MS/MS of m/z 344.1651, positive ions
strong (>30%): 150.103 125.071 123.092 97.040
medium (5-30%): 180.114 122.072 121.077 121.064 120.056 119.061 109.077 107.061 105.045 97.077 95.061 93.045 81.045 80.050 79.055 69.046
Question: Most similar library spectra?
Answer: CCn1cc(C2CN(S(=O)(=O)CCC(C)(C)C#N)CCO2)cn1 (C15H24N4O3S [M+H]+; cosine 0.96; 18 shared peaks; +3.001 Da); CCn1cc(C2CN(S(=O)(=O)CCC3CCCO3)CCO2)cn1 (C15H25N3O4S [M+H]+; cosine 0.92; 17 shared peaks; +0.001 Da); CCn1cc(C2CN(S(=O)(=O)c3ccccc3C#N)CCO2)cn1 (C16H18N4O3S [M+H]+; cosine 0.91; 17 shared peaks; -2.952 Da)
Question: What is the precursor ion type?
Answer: [M+H]+
Question: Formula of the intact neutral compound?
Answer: C15H25N3O4S
Question: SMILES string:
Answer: CCn1cc(C2CN(S(=O)(=O)CC3CCOCC3)CCO2)cn1
Question: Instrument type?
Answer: Bruker timsTOF Pro 2
Question: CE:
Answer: 60 eV
Question: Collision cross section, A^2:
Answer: 182.8
